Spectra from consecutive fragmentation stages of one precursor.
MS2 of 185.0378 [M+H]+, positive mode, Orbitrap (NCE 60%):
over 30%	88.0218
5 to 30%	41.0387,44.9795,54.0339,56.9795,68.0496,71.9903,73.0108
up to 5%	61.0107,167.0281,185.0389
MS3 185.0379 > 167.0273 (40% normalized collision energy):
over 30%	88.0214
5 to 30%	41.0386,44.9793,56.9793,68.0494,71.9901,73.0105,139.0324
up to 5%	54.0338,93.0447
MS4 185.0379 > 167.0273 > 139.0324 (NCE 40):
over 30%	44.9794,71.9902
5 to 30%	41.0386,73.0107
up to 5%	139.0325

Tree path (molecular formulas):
C7H9N2O2S+ -(H2O)-> C7H7N2OS+ -(CO)-> C6H7N2S+
Q: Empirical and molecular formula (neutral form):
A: C7H8N2O2S
Q: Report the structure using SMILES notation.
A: O=C(O)c1csc(NC2CC2)n1
Q: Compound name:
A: 2-(cyclopropylamino)-1,3-thiazole-4-carboxylic acid
